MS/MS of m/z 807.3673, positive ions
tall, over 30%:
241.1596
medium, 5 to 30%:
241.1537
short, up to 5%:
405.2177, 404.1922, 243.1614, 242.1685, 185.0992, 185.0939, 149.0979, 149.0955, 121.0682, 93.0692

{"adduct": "[2M+H]+", "neutral_mass": "403.1817", "formula": "C22H29NO4S", "precursor_ion": "C44H59N2O8S2+", "groups": "amide; sulfone; methoxy; benzene ring", "name": "N-(1,1-dioxo-1lambda6-thiolan-3-yl)-3-(4-methoxyphenyl)adamantane-1-carboxamide", "smiles": "COc1ccc(C23CC4CC(CC(C(=O)NC5CCS(=O)(=O)C5)(C4)C2)C3)cc1", "instrument": "Bruker timsTOF Pro 2", "collision_energy": "60 eV", "ccs": "282.1"}
